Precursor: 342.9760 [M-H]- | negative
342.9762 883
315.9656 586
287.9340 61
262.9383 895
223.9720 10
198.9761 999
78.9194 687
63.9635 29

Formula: C12H13BrN2O3S
Smiles: COc1ccc(Br)c(CS(=O)(=O)NC2(C#N)CC2)c1
Instrument: Bruker timsTOF Pro 2
Collision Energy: 20/40/60 eV combined
Ccs: 164.2
